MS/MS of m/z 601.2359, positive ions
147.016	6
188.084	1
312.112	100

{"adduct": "[2M+Na]+", "formula": "C15H16FN3O2", "smiles": "Cc1cc(NC(=O)N2CCc3cccc(F)c3C2C)no1", "instrument": "Bruker timsTOF Pro 2", "collision_energy": "20/40/60 eV combined", "ccs": "248.5"}
